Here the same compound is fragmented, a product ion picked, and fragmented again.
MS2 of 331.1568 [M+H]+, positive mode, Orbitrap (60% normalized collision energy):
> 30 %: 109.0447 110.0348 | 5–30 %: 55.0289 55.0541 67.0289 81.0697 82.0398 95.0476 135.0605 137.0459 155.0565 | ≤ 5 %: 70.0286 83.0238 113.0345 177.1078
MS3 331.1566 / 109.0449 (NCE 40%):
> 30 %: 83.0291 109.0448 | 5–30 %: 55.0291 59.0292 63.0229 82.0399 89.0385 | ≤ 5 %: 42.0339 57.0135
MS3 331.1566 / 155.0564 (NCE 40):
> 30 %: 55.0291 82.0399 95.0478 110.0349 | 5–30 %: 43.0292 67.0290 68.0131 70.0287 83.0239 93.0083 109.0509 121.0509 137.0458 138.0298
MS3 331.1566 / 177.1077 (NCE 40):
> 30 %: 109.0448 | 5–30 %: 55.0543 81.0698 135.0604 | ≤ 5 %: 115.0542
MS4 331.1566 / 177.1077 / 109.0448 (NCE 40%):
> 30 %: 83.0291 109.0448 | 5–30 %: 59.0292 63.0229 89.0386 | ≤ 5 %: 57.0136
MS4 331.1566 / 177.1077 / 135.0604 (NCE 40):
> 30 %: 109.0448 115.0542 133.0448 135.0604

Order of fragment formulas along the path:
C17H20FN4O2+, minus C10H14N4O2 gives C7H6F+
C17H20FN4O2+, minus C12H13F gives C5H7N4O2+
C17H20FN4O2+, minus C5H6N4O2 gives C12H14F+, minus C5H8 gives C7H6F+
C17H20FN4O2+, minus C5H6N4O2 gives C12H14F+, minus C3H6 gives C9H8F+
Provide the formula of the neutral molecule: C17H19FN4O2. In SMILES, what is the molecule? O=C(NO)c1cnc(NC2(c3cccc(F)c3)CCCCC2)nc1.
